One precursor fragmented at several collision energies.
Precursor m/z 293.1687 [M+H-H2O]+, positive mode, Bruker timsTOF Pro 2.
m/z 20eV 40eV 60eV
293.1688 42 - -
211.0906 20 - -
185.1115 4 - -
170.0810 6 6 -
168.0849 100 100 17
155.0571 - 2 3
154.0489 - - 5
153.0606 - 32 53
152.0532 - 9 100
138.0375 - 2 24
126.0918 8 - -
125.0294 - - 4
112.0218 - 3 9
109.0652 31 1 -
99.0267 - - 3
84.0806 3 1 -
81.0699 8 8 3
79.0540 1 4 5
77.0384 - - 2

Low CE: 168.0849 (C9H14NS+) most intense. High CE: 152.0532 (C8H10NS+) most intense.
1. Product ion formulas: 211.0906 C10H15N2OS+; 168.0849 C9H14NS+; 153.0606 C8H11NS+; 152.0532 C8H10NS+; 138.0375 C7H8NS+; 109.0652 C7H9O+
2. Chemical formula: C16H26N2O2S
3. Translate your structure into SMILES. CC(NC(=O)CC(C)(O)C1CC1)c1nc(C(C)(C)C)cs1
4. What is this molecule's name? N-[1-(4-tert-butyl-1,3-thiazol-2-yl)ethyl]-3-cyclopropyl-3-hydroxybutanamide
